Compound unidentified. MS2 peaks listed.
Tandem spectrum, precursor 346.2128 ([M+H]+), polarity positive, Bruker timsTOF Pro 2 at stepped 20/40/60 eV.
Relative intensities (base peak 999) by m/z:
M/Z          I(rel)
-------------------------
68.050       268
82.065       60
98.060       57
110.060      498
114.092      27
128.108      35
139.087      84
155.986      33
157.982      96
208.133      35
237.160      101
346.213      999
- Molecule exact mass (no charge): 345.2052
- Any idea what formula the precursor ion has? C19H28N3O3+
- Identify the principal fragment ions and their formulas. 237.160 C13H21N2O2+; 139.087 C7H11N2O+; 110.060 C6H8NO+; 82.065 C5H8N+; 68.050 C4H6N+
- What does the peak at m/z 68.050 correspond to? C4H6N+
- Which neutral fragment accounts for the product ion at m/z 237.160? C6H7NO
- Formula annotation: C19H27N3O3
- What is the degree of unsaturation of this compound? 8
- Can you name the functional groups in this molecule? amide
- Candidate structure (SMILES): n1oc(C)c(CN(Cc2c(C)noc2C)C(=O)CC2CCCC2)c1C
